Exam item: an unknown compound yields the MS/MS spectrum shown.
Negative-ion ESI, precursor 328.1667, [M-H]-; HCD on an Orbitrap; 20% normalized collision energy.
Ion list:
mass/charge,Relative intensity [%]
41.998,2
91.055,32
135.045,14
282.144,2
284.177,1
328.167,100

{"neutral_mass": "329.1739", "precursor_ion": "C18H22N3O3-", "fragments": "135.045 C8H7O2-; 91.055 C7H7-", "formula": "C18H23N3O3", "rdbe": "9", "groups": "carboxylic acid; amide; benzene ring; pyrazole", "smiles": "CCC(NC(=O)Cc1cccc(C(=O)O)c1)c1c(C)nn(C)c1C"}
